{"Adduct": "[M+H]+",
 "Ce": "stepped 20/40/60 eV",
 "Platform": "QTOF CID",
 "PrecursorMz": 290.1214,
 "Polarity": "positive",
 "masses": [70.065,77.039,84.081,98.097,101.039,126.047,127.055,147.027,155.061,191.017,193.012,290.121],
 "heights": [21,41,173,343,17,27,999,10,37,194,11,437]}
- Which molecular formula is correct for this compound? C16H19NO2S
- Enter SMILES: c1(S(=O)(=O)N2CCCC(C)C2)ccc2ccccc2c1
